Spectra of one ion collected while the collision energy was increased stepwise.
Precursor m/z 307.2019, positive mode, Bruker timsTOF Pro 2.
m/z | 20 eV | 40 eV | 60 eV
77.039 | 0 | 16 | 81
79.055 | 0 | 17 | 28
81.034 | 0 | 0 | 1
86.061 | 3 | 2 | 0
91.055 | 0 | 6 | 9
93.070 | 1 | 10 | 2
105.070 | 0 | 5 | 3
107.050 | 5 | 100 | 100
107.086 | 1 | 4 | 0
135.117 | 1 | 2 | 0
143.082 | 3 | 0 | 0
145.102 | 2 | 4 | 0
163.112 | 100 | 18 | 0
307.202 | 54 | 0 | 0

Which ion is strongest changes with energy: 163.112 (C11H15O+) at the low end, 107.050 (C7H7O+) at the high end.
Adduct: [M+H]+
Formula: C17H26N2O3
Smiles: CNC(=O)C1CN(Cc2cccc(OCC(C)C)c2)CCO1
Name: N-methyl-4-{[3-(2-methylpropoxy)phenyl]methyl}morpholine-2-carboxamide
